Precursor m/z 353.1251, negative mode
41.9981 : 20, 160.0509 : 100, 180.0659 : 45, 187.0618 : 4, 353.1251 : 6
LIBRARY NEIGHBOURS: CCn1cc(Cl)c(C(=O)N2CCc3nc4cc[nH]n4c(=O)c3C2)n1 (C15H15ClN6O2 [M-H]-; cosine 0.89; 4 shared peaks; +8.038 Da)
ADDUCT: [M-H]-
CANDIDATE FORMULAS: C18H18N4O4 (-1.2 ppm), C11H15F5N8 (-4.5 ppm), C19H14N8 (-5.0 ppm); 41 CHNOPSFCl formulas within 5 ppm
FORMULA: C18H18N4O4
DIAGNOSTIC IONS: 41.9981 = cyanate
RDBE: 12
SMILES: COc1cc(OC)cc(C(=O)N2CCc3nc4cc[nH]n4c(=O)c3C2)c1
INSTRUMENT: Orbitrap ID-X
COLLISION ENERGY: 45% (normalized)
